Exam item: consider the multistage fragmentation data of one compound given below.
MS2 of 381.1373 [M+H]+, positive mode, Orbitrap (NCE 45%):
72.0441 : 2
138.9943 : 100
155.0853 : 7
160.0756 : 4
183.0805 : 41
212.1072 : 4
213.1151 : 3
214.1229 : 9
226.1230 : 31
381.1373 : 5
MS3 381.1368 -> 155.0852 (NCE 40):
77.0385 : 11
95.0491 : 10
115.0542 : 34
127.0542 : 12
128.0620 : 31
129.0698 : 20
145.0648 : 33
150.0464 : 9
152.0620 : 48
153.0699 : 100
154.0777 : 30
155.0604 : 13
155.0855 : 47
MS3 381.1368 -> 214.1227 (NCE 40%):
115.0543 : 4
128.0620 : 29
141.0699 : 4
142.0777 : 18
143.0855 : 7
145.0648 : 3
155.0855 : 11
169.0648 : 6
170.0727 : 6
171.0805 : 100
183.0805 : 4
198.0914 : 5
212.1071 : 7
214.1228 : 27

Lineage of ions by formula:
C22H22ClN2O2+ -(C10H11ClN2O2)-> C12H11+
C22H22ClN2O2+ -(C8H6ClNO)-> C14H16NO+
formula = C22H21ClN2O2
smiles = O1CCN=C1c1ccc(C=C2CCN(C(=O)c3ccc(Cl)cc3)CC2)cc1
